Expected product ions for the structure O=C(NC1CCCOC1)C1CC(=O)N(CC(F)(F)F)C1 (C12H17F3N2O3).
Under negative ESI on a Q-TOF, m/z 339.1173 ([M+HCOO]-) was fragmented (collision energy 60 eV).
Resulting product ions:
strong (>30%): 154.087 [C8H12NO2-] 182.082 [C9H12NO3-]
medium (5-30%): 70.028 [C3H4NO-] 83.049 [C5H7O-] 98.024 [C4H4NO2-] 103.995 [C3F2NO-] 110.061 [C6H8NO-] 124.077 [C7H10NO-] 136.077 [C8H10NO-]
weak (<5%): 96.045 [C5H6NO-] 140.072 194.081 [C8H11F3NO-]
